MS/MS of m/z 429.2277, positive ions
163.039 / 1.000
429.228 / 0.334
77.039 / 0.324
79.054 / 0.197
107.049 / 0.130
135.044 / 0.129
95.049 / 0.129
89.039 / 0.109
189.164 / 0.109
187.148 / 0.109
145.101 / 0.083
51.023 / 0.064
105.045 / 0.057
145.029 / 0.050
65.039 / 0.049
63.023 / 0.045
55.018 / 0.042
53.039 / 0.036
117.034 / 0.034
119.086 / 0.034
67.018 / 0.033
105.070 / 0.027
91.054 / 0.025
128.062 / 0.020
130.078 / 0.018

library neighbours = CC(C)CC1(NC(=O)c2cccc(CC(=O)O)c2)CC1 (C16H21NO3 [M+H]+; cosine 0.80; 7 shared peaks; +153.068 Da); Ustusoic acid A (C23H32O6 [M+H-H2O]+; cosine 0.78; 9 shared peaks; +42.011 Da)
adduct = [M+H-H2O]+
formula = C25H34O7
class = Organoheterocyclic compounds / Benzofurans
groups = ester; aldehyde; phenol; alcohol; benzene ring
smiles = CC(=O)OC1C(O)CC2(C)C(CCC(C)C23Cc2c(O)cc(CO)c(C=O)c2O3)C1(C)C
main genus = Stachybotrys
instrument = Orbitrap ID-X, MSn scans merged into one pseudo-MS2
collision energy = stepped or merged NCE 20/40/45/60
